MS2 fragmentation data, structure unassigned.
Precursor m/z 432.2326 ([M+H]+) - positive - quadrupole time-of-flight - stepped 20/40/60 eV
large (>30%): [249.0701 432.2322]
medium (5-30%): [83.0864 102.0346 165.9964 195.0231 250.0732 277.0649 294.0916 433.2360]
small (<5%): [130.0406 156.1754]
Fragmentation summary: 165.9964 C7H4NO2S+; 156.1754 C10H22N+; 102.0346 C7H4N+; 83.0864 C6H11+. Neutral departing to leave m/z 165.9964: C16H30N2O. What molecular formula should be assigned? C23H33N3O3S. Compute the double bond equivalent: 9. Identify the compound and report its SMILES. CC1(C)CC(NC(=O)C2CCN(S(=O)(=O)c3ccc(C#N)cc3)CC2)CC(C)(C)C1.
